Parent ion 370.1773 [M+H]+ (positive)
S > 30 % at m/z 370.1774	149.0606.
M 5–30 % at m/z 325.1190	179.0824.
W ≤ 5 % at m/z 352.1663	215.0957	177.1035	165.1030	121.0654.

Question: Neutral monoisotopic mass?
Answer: 369.1689
Question: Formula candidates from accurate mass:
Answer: C14H29Cl2N5O2 (+0.5 ppm), C20H23N3O4 (+3.2 ppm), C16H27F3NO3P (+5.3 ppm), C10H24ClF4N7O (+9.0 ppm); 65 CHNOPSFCl formulas within 10 ppm
Question: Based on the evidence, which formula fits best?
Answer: C20H23N3O4
Question: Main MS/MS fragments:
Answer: 325.1190 C18H17N2O4+, 179.0824 C9H11N2O2+, 165.1030 C9H13N2O+, 149.0606 C9H9O2+
Question: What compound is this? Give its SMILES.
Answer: c1ccc(C(=O)N2CC3CC2C3c2ocnc2C(=O)N(C)C)cc1OCC
Question: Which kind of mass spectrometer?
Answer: Bruker timsTOF Pro 2
Question: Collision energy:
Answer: 20 eV
Question: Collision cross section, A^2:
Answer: 186.7
